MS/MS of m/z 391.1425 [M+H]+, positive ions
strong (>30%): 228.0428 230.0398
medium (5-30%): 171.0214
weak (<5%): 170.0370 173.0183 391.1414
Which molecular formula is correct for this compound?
C20H23ClN2O4
Precursor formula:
C20H24ClN2O4+
Q: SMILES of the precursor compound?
O1CCC(CNCc2cc(Cl)c(OCC(N)=O)c(OC)c2)c2ccccc21
MS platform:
Bruker timsTOF Pro 2
CE:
20 eV
CCS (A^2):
190.2
